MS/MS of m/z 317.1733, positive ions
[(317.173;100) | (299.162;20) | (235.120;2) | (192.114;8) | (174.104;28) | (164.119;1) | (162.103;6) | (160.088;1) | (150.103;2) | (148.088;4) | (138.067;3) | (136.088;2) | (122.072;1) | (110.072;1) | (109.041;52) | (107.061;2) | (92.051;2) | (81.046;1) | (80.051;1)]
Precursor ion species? [M+H]+. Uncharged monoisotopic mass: 316.1648. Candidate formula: C15H20N6O2. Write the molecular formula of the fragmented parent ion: C15H21N6O2+. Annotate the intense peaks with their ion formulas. 299.162 C15H19N6O+; 174.104 C10H12N3+; 109.041 C5H5N2O+. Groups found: amide, pyrazole. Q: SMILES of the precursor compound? Cn1nccc1C(=O)NCC1CCC(c2nc(C3CC3)n[nH]2)O1. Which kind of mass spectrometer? Bruker timsTOF Pro 2. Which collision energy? stepped 20/40/60 eV.
